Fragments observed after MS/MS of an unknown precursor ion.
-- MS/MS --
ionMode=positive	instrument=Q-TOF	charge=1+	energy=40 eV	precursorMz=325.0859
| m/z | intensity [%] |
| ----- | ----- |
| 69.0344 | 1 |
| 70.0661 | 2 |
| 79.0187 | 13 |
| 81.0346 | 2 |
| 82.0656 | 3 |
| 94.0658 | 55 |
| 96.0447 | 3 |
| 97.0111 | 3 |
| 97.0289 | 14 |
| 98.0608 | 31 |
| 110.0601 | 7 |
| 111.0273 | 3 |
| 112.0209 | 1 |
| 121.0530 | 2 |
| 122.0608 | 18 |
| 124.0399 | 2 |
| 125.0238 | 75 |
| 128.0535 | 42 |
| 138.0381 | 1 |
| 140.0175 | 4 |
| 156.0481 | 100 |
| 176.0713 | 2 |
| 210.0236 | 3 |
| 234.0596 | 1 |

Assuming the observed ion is [M+H]+, M is 325.0859 - 1.0073 = 324.0786 Da.
Mass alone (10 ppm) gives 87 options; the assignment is C14H16N2O5S, error +1.9 ppm, RDBE 8.
Can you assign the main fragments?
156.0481 C7H10NOS+, loss of C7H7NO4
128.0535 C6H10NS+, loss of C8H7NO5
125.0238 C6H5O3+, loss of C8H12N2O2S
122.0608 C7H8NO+, loss of C7H9NO4S
110.0601 C6H8NO+, loss of C8H9NO4S
98.0608 C5H8NO+, loss of C9H9NO4S
97.0289 C5H5O2+, loss of C9H12N2O3S
94.0658 C6H8N+, loss of C8H9NO5S
79.0187 C5H3O+, loss of C9H14N2O4S
Everything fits 5-[({7a-methyl-5-oxo-hexahydropyrrolo[2,1-b][1,3]thiazol-3-yl}formamido)methyl]furan-2-carboxylic acid, C14H16N2O5S, SMILES c1(CNC(=O)C2CSC3(C)CCC(=O)N23)ccc(C(=O)O)o1.
